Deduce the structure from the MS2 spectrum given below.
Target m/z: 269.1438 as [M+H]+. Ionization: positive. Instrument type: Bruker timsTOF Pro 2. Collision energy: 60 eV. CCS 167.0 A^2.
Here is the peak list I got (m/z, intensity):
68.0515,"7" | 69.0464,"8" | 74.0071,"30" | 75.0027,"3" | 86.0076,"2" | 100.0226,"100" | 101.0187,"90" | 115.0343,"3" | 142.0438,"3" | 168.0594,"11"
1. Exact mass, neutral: 268.1358
2. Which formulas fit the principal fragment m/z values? 69.0464 C3H5N2+; 68.0515 C4H6N+
3. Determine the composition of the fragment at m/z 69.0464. C3H5N2+
4. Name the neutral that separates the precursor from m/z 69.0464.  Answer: C9H16N2OS
5. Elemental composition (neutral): C12H20N4OS
6. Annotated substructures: amide
7. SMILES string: CC(Nc1nc(C2CC2)ns1)C(=O)NC(C)(C)C
